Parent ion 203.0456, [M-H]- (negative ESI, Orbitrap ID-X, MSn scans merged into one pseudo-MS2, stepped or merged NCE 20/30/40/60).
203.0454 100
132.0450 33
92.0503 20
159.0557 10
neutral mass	204.0535
formula	C10H8N2O3
fragments	159.0557 C9H7N2O-
smiles	c1(C(=O)O)nn(-c2ccccc2)cc1O
